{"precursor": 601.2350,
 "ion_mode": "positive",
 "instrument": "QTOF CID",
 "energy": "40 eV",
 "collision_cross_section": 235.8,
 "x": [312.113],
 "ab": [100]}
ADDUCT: [2M+Na]+
FORMULA: C15H16FN3O2
